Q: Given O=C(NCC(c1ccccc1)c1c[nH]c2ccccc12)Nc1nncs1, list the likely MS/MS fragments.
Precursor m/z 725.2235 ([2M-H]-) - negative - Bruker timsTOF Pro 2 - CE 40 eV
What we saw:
99.998 / 116 <C2H2N3S->
143.002 / 78 <C3H3N4OS->
235.124 / 596 <C16H15N2->
261.103 / 210 <C17H13N2O->
362.108 / 1000 <C19H16N5OS->
